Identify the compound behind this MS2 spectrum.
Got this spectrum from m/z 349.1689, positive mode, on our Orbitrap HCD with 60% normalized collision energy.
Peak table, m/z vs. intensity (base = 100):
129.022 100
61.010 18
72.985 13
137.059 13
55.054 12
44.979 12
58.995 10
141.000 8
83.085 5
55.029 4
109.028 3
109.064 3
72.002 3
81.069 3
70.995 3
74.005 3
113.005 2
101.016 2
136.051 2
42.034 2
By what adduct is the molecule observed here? [M+H]+. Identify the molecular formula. C17H24N4O2S. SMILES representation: c1cc(OCC)ccc1OCCSc1nnnn1C1CCCCC1. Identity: 1-Cyclohexyl-5-[2-(4-ethoxy-phenoxy)-ethylsulfanyl]-1H-tetrazole.
